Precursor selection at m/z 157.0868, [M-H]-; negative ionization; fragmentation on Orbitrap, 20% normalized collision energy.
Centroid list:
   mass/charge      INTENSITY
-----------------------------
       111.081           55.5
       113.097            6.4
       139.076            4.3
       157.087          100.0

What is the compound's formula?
C8H14O3
Structure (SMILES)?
O=C(O)CC1CCCCC1O
